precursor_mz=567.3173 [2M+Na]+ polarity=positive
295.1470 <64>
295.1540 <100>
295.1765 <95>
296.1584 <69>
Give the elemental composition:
C15H20N4O
What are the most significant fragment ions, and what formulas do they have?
295.1540 C15H20N4NaO+
Instrument:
Bruker timsTOF Pro 2
Which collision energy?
40 eV
Collision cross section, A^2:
237.6
